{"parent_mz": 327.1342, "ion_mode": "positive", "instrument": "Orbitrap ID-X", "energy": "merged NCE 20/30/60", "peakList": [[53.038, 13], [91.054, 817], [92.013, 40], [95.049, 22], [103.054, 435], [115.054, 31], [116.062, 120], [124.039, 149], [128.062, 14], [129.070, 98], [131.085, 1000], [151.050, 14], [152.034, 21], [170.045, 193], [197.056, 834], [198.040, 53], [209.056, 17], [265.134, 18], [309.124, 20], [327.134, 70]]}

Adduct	[M+H]+
Formula	C18H18N2O4
Smiles	COc1cc(C(=O)O)nc(C(=O)NCC2(c3ccccc3)CC2)c1
